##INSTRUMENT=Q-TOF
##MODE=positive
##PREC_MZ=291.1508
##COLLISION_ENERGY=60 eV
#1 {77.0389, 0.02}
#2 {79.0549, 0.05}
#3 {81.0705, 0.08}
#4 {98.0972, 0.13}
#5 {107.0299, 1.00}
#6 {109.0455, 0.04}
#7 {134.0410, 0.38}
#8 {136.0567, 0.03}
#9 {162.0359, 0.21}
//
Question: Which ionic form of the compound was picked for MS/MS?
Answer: [M+H]+
Question: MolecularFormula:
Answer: C16H19FN2O2
Question: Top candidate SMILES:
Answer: c1c(C(=O)NC2CCCCC2OC)[nH]c2cccc(F)c12
